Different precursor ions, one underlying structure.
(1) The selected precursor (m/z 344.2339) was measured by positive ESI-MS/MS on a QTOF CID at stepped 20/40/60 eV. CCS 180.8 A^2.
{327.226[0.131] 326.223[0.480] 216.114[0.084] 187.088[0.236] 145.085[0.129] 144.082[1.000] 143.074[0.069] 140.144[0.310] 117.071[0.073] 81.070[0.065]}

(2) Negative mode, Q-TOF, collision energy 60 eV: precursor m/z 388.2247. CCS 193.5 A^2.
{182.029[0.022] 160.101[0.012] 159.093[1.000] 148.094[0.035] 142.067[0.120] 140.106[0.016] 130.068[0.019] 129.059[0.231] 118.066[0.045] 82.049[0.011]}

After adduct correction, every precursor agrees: 343.2266 from 344.2339 as [M+H]+; 343.2265 from 388.2247 as [M+HCOO]-.
Empirical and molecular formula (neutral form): C20H29N3O2. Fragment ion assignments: from the [M+H]+ precursor, 326.223 C20H28N3O+; 216.114 C12H14N3O+; 187.088 C11H11N2O+; 144.082 C10H10N+; 140.144 C9H18N+. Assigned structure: CC(O)(CNC(=O)NCCc1c[nH]c2ccccc12)C1CCCCC1.
